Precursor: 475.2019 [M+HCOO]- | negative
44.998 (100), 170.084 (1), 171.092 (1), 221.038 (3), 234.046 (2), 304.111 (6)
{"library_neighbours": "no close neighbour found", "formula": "C22H30N4O3S", "precursor_ion": "C23H31N4O5S-", "rdbe": "10", "smiles": "CC1=C(c2ccccc2)S(=O)(=O)N=C1N1CCCN(C(=O)NC2CCCCC2)CC1", "name": "N-CYCLOHEXYL-4-(4-METHYL-1,1-DIOXIDO-5-PHENYL-3-ISOTHIAZOLYL)-1,4-DIAZEPANE-1-CARBOXAMIDE", "instrument": "Orbitrap ID-X", "collision_energy": "NCE 60"}
